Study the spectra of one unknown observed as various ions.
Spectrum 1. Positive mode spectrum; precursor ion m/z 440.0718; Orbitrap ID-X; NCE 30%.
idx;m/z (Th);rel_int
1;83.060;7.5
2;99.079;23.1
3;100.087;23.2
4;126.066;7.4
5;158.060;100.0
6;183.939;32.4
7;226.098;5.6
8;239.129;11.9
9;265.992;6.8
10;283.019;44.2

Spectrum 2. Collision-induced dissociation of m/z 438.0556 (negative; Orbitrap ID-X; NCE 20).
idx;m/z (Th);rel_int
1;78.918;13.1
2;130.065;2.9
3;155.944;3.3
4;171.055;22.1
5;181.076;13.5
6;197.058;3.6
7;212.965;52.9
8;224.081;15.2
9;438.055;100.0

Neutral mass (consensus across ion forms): 439.0645 from 440.0718 as [M+H]+, 439.0629 from 438.0556 as [M-H]-
1. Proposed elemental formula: C20H18BrN5O2
2. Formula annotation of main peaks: from the [M-H]- precursor, 224.081 C13H10N3O-; 197.058 C11H7N3O-; 155.944 C5H3BrN-; 78.918 Br-
3. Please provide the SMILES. Cc1ccc2[nH]c(-c3nc(CCN(C)C(=O)c4cncc(Br)c4)no3)cc2c1
4. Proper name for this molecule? 5-BROMO-N-METHYL-N-{2-[5-(5-METHYL-1H-INDOL-2-YL)-1,2,4-OXADIAZOL-3-YL]ETHYL}PYRIDINE-3-CARBOXAMIDE
